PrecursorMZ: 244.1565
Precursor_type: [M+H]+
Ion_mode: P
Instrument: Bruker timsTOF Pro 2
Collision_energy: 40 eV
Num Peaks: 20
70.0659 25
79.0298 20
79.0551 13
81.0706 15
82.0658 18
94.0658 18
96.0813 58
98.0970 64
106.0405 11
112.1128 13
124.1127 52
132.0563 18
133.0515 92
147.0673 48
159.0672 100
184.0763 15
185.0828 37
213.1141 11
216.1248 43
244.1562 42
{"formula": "C13H17N5", "smiles": "C12CCC(CN(c3nccnc3C#N)CC1)N2C"}
